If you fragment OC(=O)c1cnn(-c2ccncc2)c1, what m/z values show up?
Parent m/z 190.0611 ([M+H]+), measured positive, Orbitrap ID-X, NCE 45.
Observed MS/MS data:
# intense, >30%
79.041 95.060 119.060 145.039 190.061
# moderate, 5-30%
78.034 105.045 117.057 134.071 144.056 146.071 172.050
